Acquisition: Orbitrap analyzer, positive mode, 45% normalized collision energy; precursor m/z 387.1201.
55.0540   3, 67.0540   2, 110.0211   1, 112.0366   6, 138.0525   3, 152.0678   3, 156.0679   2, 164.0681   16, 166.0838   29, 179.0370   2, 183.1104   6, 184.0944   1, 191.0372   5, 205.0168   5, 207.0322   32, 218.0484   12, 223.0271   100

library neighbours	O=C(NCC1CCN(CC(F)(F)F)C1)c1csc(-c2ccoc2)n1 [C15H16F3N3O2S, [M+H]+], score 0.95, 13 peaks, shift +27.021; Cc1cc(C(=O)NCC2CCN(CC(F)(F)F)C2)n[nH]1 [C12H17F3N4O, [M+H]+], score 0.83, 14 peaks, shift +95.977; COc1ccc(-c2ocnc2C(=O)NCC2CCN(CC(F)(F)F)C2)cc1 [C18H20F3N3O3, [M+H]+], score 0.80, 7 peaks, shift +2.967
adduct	[M+H]+
formula	C17H18ClF3N4O
precursor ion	C17H19ClF3N4O+
fragments	207.0322 C10H8ClN2O+; 166.0838 C7H11F3N+; 164.0681 C7H9F3N+
rdbe	9
groups	amide; tertiary amine; benzene ring; pyrrolidine; pyrazole; trifluoromethyl; aryl chloride
smiles	O=C(NCC1CCN(CC(F)(F)F)C1)c1cc(-c2ccccc2Cl)n[nH]1
